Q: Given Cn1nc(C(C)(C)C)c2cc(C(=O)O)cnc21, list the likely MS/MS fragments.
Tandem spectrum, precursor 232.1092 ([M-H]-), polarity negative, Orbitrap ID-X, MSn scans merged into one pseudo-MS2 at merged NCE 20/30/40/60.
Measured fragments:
65.0143, 2; 116.0252, 11 (C6H2N3-); 132.0564, 21 (C7H6N3-); 188.1187, 100 (C11H14N3-); 232.1082, 71 (C12H14N3O2-)
